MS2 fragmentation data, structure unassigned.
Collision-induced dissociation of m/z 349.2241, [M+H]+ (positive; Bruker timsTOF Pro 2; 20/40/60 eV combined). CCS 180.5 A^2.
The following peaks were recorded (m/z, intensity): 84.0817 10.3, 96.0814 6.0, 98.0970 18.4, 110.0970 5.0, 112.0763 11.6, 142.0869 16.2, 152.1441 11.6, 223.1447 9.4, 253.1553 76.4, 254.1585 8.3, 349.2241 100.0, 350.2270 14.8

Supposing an [M+H]+ ion, M works out to 349.2241 - 1.0073 = 348.2168 Da.
22 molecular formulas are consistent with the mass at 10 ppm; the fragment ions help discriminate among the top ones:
C18H28N4O3 +2.0 ppm, 82%
C16H30F2N4S +2.6 ppm, 62%
C13H29ClN8O +4.4 ppm, 74%
C12H29N8O2P +4.9 ppm, 82%
C11H25FN10O2 +6.4 ppm, 82%
Tie-break: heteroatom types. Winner C18H28N4O3 (+2.0 ppm, RDBE 7); runner-up C12H29N8O2P needs more element kinds.
What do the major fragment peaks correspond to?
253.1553 C13H21N2O3+, loss of C5H8N2
223.1447 C12H19N2O2+, loss of C6H10N2O
152.1441 C10H18N+, loss of C8H11N3O3
142.0869 C7H12NO2+, loss of C11H17N3O
112.0763 C6H10NO+, loss of C12H19N3O2
110.0970 C7H12N+, loss of C11H17N3O3
98.0970 C6H12N+, loss of C12H17N3O3
96.0814 C6H10N+, loss of C12H19N3O3
84.0817 C5H10N+, loss of C13H19N3O3; tetrahydropyridinium (piperidine type)
Proposed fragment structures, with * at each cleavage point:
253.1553 *C1CCCN(C2CCCCN(CC(=O)O)C2=O)C1
112.0763 *C1CCCCN(*)C1=O
84.0817 *C1CCCN(*)C1
Structure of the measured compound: 2-{3-[3-(3,5-dimethyl-1H-pyrazol-1-yl)piperidin-1-yl]-2-oxoazepan-1-yl}acetic acid, C18H28N4O3, Cc1cc(C)n(C2CCCN(C3CCCCN(CC(=O)O)C3=O)C2)n1.
